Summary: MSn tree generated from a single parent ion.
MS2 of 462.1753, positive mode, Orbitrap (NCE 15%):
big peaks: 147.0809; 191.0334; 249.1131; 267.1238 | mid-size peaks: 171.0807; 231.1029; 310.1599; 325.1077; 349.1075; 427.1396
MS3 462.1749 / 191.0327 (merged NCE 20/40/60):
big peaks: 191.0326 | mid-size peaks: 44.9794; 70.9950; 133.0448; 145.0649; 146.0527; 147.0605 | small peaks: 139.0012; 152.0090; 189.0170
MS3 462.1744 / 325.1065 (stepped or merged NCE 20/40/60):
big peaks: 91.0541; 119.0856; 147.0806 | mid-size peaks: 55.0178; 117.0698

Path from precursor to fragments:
C24H29FNO5S+, minus C13H21NO5 gives C11H8FS+
{"adduct": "[M+NH4]+", "formula": "C24H25FO5S", "name": "Canagliflozin", "smiles": "Cc1ccc(C2OC(CO)C(O)C(O)C2O)cc1Cc1ccc(-c2ccc(F)cc2)s1"}
